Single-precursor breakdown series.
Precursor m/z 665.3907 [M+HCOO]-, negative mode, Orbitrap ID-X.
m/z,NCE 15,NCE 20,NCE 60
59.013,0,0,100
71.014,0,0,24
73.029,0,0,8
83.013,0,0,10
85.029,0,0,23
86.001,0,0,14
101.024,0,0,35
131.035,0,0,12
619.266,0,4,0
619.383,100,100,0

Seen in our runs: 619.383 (C35H55O9-) tops the low-energy scan, 59.013 (C2H3O2-) tops the high-energy scan.
- Dominant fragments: 619.383 C35H55O9-, 131.035 C5H7O4-, 101.024 C4H5O3-, 86.001 C3H2O3-, 85.029 C4H5O2-, 83.013 C4H3O2-, 71.014 C3H3O2-, 59.013 C2H3O2-
- What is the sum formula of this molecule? C35H56O9
- Identify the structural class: Lipids and lipid-like molecules > Steroids and steroid derivatives > Steroidal glycosides
- SMILES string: CC(=CCCC(C)C1CC(O)C2(C)C3CCC4C(C)(C)C(OC5OCC(O)C(O)C5O)CCC45CC35CC(O)C12C)C(=O)O
